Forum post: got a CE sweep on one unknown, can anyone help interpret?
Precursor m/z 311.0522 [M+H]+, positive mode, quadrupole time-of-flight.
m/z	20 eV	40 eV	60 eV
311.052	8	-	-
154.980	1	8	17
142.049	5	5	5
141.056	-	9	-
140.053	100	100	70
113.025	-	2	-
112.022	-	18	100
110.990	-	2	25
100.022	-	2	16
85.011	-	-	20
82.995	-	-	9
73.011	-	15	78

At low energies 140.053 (C7H10NS+) dominates the spectrum; 112.022 (C5H6NS+) does so at high energies.
1. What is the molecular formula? C13H14N2O3S2
2. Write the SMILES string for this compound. s1c(C(=O)O)ccc1C(=O)NC(CC)c1ncc(C)s1
